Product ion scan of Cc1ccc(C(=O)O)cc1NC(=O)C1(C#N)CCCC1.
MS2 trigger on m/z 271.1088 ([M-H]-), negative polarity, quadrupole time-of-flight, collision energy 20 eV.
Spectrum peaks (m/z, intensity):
<peaks>
176.035|999 C9H6NO3-
132.046|184 C8H6NO-
271.109|94 C15H15N2O3-
94.067|55 C6H8N-
</peaks>
